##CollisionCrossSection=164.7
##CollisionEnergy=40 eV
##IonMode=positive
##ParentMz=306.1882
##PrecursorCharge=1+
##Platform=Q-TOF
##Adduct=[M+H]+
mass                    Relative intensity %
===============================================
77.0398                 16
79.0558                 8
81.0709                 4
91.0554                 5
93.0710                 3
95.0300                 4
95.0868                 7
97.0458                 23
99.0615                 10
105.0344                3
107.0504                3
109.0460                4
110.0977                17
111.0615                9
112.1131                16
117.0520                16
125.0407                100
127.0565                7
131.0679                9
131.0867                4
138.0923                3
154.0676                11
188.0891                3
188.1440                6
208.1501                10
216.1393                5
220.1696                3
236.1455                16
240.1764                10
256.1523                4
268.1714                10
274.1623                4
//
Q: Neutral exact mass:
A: 305.1803
Q: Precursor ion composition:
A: C15H26F2NO3+
Q: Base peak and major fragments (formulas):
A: 236.1455 C11H20F2NO2+, 208.1501 C13H19FN+, 131.0679 C7H9F2+, 117.0520 C6H7F2+, 112.1131 C7H14N+, 110.0977 C7H12N+, 99.0615 C6H8F+, 95.0868 C7H11+
Q: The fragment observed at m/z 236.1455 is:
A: C11H20F2NO2+
Q: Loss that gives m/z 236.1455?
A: C4H6O
Q: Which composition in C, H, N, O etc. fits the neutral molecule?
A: C15H25F2NO3
Q: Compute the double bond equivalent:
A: 3
Q: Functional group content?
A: amide, alcohol, methoxy
Q: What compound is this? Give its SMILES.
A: COCC1CCCCN(C(=O)C(F)(F)C2(O)CCCC2)C1
Q: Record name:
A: 2,2-difluoro-2-(1-hydroxycyclopentyl)-1-[3-(methoxymethyl)azepan-1-yl]ethan-1-one
